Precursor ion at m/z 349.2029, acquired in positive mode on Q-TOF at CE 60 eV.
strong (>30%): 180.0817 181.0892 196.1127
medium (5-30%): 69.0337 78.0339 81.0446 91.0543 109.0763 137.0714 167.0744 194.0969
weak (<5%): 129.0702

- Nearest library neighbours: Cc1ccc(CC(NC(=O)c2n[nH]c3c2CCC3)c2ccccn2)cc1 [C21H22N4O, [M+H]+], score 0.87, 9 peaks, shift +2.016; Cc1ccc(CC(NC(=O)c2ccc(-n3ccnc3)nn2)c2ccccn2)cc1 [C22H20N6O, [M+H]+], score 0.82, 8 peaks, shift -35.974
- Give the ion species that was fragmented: [M+H]+
- Mass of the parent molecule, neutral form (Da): 348.1950
- Deduce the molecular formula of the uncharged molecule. C21H24N4O
- Loss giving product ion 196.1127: C7H11N3O
- Key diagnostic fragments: 91.0543 = benzyl/tropylium
- Functional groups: amide, benzene ring, pyridine, pyrazole
- What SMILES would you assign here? c1ccc(C(Cc2ccc(C)cc2)NC(=O)CCCn2cccn2)nc1
